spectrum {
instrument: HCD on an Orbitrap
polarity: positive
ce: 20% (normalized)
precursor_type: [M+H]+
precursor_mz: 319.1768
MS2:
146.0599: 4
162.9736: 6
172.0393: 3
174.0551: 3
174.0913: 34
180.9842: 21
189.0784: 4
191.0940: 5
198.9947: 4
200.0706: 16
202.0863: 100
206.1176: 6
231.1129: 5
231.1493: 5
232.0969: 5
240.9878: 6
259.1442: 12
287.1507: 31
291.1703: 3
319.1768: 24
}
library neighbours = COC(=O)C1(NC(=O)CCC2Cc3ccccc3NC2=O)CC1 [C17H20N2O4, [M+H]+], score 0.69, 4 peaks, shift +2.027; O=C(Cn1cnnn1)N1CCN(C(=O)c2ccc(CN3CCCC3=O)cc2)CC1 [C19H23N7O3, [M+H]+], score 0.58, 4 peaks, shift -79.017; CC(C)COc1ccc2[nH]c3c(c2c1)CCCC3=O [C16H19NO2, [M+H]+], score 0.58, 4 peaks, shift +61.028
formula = C16H22N4O3
precursor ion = C16H23N4O3+
fragments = 287.1507 C15H19N4O2+
name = 1-(4-ethoxyphenyl)-5-(methoxymethyl)-N-propyl-1H-1,2,3-triazole-4-carboxamide
smiles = C(OC)c1c(C(=O)NCCC)nnn1-c1ccc(OCC)cc1
